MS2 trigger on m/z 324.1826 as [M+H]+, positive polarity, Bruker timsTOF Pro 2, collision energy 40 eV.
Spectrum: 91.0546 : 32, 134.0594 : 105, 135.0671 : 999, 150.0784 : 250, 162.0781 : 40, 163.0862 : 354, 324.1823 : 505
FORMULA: C18H21N5O
SMILES: Cc1nnc2ccc(NCC3(c4ccccc4)CCOCC3)nn12
